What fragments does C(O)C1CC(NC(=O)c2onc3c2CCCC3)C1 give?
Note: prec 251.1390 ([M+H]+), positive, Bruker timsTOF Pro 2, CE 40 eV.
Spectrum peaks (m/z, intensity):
|MZ|Rel. Int.|
|:---|:---|
|167.0819|13|
|150.0550|97|
|125.0345|5|
|122.0605|61|
|97.0409|8|
|95.0479|7|
|95.0230|3|
|94.0656|55|
|93.0582|5|
|81.0334|16|
|80.0131|100|
|79.0537|6|
|77.0381|17|
|68.0502|3|
|67.0542|54|
|65.0386|7|
CCS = 161.9
